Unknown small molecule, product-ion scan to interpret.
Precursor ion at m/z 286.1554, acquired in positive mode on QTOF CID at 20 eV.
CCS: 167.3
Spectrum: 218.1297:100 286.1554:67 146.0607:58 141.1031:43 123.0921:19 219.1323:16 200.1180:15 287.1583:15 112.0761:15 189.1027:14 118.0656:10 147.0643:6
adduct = [M+H]+
formula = C16H19N3O2
smiles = O=C(C1CC1)N1CCN(C(=O)C2CC2c2cccnc2)C1
